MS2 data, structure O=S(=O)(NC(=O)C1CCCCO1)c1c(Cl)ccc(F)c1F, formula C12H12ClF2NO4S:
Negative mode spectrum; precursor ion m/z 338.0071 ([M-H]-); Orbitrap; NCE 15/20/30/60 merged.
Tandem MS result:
INTENSE (over 30%)	207.9397 / 318.0005 [C12H10ClFNO4S-] / 338.0062 [C12H11ClF2NO4S-]
MODERATE (5 to 30%)	143.9779 / 159.9728 / 208.9475 / 162.9763 / 144.9857
